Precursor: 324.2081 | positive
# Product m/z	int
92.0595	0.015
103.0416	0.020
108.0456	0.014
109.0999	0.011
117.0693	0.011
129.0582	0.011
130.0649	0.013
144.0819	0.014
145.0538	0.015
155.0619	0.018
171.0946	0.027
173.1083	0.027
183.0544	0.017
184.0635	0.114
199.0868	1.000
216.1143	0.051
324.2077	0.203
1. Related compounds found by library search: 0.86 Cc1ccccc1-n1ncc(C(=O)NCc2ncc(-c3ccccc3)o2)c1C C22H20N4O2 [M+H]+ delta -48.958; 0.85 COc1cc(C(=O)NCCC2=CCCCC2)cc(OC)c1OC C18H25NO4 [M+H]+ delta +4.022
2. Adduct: [M+H-H2O]+
3. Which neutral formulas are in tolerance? C15H30F3N3S (+0.4 ppm), C18H32NO3P (-1.7 ppm), C20H27N3O2 (+3.1 ppm); 27 CHNOPSFCl formulas within 10 ppm
4. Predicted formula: C20H27N3O2
5. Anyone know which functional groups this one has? amide; alcohol; benzene ring; pyrazole
6. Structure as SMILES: c1(-n2ncc(C(=O)NCC3(O)CCCCCC3)c2CC)ccccc1
7. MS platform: Bruker timsTOF Pro 2
8. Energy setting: 20/40/60 eV combined
9. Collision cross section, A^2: 190.5
